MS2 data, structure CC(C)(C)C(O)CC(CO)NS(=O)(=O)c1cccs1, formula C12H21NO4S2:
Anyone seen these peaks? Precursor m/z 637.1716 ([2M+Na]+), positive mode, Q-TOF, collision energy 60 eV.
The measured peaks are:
strong (>30%): 330.080 [C12H21NNaO4S2+]
CCS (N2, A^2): 246.0
